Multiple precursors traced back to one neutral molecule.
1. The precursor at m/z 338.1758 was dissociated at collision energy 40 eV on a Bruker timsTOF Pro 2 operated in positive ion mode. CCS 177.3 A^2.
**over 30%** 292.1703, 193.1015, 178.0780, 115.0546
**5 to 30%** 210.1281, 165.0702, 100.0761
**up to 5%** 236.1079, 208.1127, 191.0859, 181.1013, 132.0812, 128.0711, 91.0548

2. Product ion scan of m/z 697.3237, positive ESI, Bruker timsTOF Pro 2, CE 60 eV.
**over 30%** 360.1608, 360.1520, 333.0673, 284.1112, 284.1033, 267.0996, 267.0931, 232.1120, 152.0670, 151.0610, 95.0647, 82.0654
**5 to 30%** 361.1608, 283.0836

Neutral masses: 337.1685 from 338.1758 as [M+H]+; 337.1672 from 697.3237 as [2M+Na]+.
1. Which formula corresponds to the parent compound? C21H23NO3
2. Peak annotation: from the [M+H]+ precursor, 292.1703 C20H22NO+; 193.1015 C15H13+; 178.0780 C14H10+; 115.0546 C9H7+; 100.0761 C5H10NO+
3. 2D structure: CC(CC(=O)O)CC(=O)N1Cc2ccccc2C(c2ccccc2)C1
4. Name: 3-methyl-5-oxo-5-(4-phenyl-1,2,3,4-tetrahydroisoquinolin-2-yl)pentanoic acid
